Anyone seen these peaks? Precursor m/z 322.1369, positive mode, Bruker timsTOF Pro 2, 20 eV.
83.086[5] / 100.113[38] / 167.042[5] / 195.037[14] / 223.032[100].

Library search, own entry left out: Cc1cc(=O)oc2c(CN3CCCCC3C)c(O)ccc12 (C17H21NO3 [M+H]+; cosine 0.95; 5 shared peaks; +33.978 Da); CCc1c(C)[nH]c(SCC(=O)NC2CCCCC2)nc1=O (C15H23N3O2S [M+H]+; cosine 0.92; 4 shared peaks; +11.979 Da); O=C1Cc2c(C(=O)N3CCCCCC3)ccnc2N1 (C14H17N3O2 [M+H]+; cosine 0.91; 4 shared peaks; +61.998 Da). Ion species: [M+H]+. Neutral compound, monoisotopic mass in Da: 321.1289. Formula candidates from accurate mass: C9H17F2N9S (+0.2 ppm), C19H19N3S (-1.1 ppm), C16H17F2N3O2 (+2.3 ppm); 42 CHNOPSFCl formulas within 10 ppm. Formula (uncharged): C16H17F2N3O2. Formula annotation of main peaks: 223.032 C10H5F2N2O2+, 195.037 C9H5F2N2O+, 100.113 C6H14N+. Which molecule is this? 1-[2-(2,2-dimethylpyrrolidin-1-yl)-2-oxoethyl]-6,7-difluoro-1,2-dihydroquinoxalin-2-one. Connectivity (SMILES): CC1(C)CCCN1C(=O)Cn1c(=O)cnc2cc(F)c(F)cc21.
